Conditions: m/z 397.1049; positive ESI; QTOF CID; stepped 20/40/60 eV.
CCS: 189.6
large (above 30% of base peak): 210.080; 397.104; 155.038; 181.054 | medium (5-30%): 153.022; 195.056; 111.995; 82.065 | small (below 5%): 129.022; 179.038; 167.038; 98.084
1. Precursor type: [M+H]+
2. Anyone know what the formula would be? C18H16ClF3N4O
3. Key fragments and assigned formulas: 210.080 C10H13ClN3+; 153.022 C7H6ClN2+; 111.995 C5H3ClN+
4. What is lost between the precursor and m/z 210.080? C8H4F3NO
5. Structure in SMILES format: FC(F)(F)c1ccc2oc(CN3CCN(c4ncccc4Cl)CC3)nc2c1
